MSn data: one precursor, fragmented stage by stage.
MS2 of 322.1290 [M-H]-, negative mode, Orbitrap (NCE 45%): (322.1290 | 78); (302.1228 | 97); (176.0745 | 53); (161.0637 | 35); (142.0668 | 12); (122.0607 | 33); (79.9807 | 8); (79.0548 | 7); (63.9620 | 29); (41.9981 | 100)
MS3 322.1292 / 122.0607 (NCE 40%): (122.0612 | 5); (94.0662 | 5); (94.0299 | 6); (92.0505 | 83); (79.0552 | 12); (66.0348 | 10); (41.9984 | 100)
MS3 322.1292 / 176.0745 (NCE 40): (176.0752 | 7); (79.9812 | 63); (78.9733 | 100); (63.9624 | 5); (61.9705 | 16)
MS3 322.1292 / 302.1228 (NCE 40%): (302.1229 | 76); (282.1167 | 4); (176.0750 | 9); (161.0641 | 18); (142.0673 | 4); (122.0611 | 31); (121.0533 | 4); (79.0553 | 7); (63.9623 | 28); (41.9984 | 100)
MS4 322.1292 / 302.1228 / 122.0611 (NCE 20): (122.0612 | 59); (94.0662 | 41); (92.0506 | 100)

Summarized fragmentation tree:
C14H22F2NO3S-, minus C7H14F2O2S gives C7H8NO-
C14H22F2NO3S-, minus C7H8F2O gives C7H14NO2S-
C14H22F2NO3S-, minus FH gives C14H21FNO3S-, minus C7H13FO2S gives C7H8NO-
FORMULA	C14H23F2NO3S
SMILES	N(C(=O)C1CCCC1C(F)F)S(=O)(=O)CC1CCCCC1
